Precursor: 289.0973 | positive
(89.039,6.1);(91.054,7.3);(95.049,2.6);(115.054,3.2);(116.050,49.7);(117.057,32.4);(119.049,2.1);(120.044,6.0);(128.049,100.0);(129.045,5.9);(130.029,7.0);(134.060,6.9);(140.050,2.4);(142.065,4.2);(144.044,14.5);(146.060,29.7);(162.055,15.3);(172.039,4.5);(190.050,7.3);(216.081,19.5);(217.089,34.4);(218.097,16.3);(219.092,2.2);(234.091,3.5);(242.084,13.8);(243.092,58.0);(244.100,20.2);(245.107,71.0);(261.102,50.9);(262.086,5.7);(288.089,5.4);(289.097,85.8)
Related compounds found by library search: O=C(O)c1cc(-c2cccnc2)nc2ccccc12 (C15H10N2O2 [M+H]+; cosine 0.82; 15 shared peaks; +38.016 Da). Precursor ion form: [M+H]+. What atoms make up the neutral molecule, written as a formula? C18H12N2O2. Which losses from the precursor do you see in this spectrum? CO2 (carbon dioxide) to 245.107; CH2O2 (formic acid (or H2O + CO)) to 243.092. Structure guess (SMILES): c1cccc2c(-c3cc(C(=O)O)c4ccccc4n3)c[nH]c12. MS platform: Orbitrap ID-X. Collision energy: NCE 60%.
